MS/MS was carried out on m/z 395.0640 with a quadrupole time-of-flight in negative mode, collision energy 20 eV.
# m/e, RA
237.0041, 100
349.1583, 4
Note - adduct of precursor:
[M-H]-
What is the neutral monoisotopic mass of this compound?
396.0715
Which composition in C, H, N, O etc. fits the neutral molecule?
C19H16N4O2S2
Functional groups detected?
methoxy; aniline nitrogen; thioether; benzene ring
Which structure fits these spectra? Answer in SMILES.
COc1cccc(Nc2nnc(SCc3ncc(-c4ccccc4)o3)s2)c1
